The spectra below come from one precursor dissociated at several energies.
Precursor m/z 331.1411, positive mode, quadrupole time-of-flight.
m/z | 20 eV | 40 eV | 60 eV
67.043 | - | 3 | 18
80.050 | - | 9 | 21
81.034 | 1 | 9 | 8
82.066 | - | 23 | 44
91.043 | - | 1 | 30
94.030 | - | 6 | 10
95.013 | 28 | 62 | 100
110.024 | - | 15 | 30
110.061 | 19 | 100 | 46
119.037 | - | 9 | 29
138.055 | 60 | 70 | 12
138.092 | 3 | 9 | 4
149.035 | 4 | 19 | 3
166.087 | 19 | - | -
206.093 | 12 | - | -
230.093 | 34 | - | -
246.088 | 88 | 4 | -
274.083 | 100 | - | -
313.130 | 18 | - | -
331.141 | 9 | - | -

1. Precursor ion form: [M+H]+
2. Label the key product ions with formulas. 313.130 C16H17N4O3+, 274.083 C13H12N3O4+, 246.088 C12H12N3O3+, 230.093 C12H12N3O2+, 206.093 C10H12N3O2+, 166.087 C9H12NO2+, 149.035 C7H5N2O2+, 138.055 C7H8NO2+
3. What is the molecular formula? C16H18N4O4
4. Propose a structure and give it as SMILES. C1(NC(=O)C2(C(=O)NCc3noc(-c4ccco4)n3)CCC2)CC1
5. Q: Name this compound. N1-cyclopropyl-N'1-{[5-(furan-2-yl)-1,2,4-oxadiazol-3-yl]methyl}cyclobutane-1,1-dicarboxamide
